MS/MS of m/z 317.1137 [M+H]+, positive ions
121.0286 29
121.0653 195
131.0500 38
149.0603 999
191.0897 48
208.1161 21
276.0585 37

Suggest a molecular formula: C16H16N2O5. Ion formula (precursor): C16H17N2O5+. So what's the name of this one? methyl 5-(2-ethoxybenzamido)-6-oxo-1,6-dihydropyridine-3-carboxylate. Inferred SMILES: CCOc1ccccc1C(=O)Nc1cc(C(=O)OC)c[nH]c1=O. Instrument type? Bruker timsTOF Pro 2. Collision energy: 20 eV. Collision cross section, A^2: 169.7.
